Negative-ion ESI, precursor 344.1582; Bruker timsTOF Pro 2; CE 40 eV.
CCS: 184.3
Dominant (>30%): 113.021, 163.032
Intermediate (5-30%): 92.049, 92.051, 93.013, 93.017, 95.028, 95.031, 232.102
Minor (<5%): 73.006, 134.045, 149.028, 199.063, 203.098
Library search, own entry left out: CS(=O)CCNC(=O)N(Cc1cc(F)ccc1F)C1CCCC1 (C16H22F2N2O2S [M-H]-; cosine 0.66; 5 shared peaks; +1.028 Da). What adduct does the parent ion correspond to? [M-H]-. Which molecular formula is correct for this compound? C19H21F2N3O. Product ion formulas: 163.032 C8H4FN2O-, 113.021 C6H3F2-, 93.013 C6H2F-. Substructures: urea; benzene ring; pyridine; aryl fluoride. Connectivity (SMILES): O=C(NCc1cccnc1)N(Cc1cc(F)ccc1F)C1CCCC1.
